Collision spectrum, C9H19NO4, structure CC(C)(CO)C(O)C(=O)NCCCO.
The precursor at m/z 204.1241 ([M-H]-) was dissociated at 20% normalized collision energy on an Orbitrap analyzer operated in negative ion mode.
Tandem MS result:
- +++, over 30%: 102.0556 204.1236
- ++, 5 to 30%: 71.0497 74.0606 99.0446
- +, up to 5%: 72.0450 126.0919 129.0553 130.0505
